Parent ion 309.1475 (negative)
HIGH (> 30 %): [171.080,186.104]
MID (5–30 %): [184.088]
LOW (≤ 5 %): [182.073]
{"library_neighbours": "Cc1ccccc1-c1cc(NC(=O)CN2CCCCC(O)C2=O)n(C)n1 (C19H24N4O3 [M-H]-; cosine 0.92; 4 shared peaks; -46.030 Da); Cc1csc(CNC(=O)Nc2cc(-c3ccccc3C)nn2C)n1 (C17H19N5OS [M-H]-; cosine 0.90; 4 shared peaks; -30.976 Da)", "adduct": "[M-H]-", "formula": "C16H18N6O", "fragments": "186.104 C11H12N3-; 184.088 C11H10N3-", "groups": "urea, benzene ring, pyrazole", "name": "1-(1-methyl-1H-pyrazol-4-yl)-3-[1-methyl-3-(2-methylphenyl)-1H-pyrazol-5-yl]urea", "smiles": "Cc1ccccc1-c1cc(NC(=O)Nc2cnn(C)c2)n(C)n1", "instrument": "Bruker timsTOF Pro 2", "collision_energy": "40 eV", "ccs": "183.9"}
